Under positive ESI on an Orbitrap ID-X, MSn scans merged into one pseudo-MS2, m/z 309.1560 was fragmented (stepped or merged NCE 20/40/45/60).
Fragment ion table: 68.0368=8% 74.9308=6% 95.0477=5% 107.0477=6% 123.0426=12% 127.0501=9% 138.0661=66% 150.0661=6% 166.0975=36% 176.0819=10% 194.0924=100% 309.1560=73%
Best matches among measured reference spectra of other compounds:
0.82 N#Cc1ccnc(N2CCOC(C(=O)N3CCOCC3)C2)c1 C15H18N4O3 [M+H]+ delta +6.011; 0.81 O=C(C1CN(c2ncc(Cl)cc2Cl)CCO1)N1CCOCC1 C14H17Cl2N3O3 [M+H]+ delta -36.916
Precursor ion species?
[M+H]+
Mass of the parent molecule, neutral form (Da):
308.1485
Formulas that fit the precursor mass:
C14H20N4O4 (+0.9 ppm), C7H17F5N8 (-3.0 ppm), C16H27Cl2F (+4.3 ppm), C12H25N2O5P (-4.5 ppm); 11 CHNOPSFCl formulas within 5 ppm
Empirical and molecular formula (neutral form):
C14H20N4O4
Write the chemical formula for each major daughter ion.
194.0924 C9H12N3O2+; 176.0819 C9H10N3O+; 166.0975 C8H12N3O+; 138.0661 C6H8N3O+; 127.0501 C5H7N2O2+; 123.0426 C5H5N3O+; 107.0477 C5H5N3+; 68.0368 C3H4N2+
Structure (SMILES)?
COc1cnc(N2CCOC(C(=O)N3CCOCC3)C2)nc1
Annotated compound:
4-(5-methoxypyrimidin-2-yl)-2-(morpholine-4-carbonyl)morpholine
